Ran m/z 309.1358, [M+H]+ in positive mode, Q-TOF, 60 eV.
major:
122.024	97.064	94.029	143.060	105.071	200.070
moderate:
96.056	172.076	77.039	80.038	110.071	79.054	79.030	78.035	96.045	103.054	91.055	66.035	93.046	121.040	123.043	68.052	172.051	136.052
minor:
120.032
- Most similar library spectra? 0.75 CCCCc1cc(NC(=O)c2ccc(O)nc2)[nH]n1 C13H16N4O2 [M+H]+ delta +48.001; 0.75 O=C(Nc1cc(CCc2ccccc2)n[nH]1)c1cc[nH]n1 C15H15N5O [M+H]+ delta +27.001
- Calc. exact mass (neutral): 308.1273
- Composition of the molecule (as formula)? C17H16N4O2
- What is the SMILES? O=C(Nc1cc(CCc2ccccc2)n[nH]1)c1ccc(O)nc1
